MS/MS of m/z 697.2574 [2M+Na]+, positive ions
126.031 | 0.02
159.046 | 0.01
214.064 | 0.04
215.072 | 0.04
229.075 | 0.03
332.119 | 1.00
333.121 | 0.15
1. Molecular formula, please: C18H16FN5O
2. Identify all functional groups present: amide, benzene ring, aryl fluoride
3. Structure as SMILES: CC(C(=O)N1CCc2ccc(F)cc21)n1nnc(-c2ccccc2)n1
4. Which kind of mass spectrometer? Bruker timsTOF Pro 2
5. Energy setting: 60 eV
6. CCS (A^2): 247.0
